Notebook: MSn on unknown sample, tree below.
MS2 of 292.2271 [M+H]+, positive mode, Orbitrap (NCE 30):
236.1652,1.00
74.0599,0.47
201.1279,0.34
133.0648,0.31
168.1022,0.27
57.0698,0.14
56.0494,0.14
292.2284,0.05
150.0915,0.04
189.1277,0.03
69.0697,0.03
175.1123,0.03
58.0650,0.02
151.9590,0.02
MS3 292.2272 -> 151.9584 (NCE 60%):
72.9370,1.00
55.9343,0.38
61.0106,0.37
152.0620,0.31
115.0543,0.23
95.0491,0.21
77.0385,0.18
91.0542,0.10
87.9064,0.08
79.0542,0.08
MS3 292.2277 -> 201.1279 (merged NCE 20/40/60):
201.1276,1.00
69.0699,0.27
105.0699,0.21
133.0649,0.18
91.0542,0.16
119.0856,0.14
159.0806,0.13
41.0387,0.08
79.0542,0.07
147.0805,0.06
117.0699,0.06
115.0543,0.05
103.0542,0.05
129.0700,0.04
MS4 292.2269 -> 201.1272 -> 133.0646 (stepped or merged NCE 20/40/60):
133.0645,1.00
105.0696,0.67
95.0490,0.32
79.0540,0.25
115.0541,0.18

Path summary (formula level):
C18H30NO2+ -(C4H13NO)-> C14H17O+ -(C5H8)-> C9H9O+
Q: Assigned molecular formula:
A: C18H29NO2
Q: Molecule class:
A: Phenol ethers
Q: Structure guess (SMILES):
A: CC(C)(C)NCC(O)COc1ccccc1C1CCCC1
Q: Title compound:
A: penbutolol
